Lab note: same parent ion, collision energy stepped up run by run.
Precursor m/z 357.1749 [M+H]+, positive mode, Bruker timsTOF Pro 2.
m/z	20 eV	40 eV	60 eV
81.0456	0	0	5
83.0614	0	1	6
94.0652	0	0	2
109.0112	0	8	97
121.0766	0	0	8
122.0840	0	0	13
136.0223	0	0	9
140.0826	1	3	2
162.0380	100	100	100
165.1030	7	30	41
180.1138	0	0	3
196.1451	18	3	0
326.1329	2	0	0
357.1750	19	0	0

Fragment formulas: 196.1451 C10H18N3O+, 165.1030 C9H13N2O+, 162.0380 C9H8NS+, 122.0840 C7H10N2+. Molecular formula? C19H24N4OS. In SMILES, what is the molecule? CC(c1nc2ccccc2s1)N(C)C(=O)c1cc(C(C)(C)C)nn1C.
